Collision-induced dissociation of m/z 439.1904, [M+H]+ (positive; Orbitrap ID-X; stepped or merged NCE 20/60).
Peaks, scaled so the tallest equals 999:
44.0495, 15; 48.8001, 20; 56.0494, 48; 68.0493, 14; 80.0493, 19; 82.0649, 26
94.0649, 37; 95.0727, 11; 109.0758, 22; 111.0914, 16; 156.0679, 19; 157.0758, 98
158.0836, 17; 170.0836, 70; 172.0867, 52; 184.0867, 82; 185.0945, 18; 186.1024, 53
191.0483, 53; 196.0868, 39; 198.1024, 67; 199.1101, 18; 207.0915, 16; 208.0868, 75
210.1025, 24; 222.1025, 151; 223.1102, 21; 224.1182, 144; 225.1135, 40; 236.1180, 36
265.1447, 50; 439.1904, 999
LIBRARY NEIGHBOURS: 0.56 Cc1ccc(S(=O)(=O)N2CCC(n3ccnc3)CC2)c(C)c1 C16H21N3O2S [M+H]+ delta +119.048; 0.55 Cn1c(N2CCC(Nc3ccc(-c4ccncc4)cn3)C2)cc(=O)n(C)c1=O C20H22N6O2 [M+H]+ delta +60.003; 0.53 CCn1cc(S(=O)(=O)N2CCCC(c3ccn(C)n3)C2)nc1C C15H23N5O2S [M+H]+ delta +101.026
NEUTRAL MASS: 438.1838
FORMULA: C22H26N6O2S
SMILES: CCn1cc(S(=O)(=O)N2CC3CN(c4ccc(-c5ccccc5)nn4)CC3C2)nc1C
